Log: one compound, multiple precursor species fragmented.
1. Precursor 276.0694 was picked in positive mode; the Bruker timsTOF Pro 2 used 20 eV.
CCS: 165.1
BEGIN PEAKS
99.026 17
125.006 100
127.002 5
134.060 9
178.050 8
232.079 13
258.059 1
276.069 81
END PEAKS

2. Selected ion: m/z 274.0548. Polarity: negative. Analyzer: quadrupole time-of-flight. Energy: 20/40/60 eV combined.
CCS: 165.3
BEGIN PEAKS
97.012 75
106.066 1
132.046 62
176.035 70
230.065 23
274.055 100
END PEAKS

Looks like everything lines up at 275.0621 from 276.0694 as [M+H]+, 275.0621 from 274.0548 as [M-H]- neutral.
Q: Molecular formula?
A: C14H13NO3S
Q: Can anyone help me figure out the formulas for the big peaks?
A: from the [M+H]+ precursor, 232.079 C13H14NOS+; 178.050 C9H8NO3+; 134.060 C8H8NO+; 125.006 C6H5OS+; 99.026 C5H7S+
Q: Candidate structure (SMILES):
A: c1cc(C(=O)O)c(C)cc1NC(=O)c1ccc(C)s1
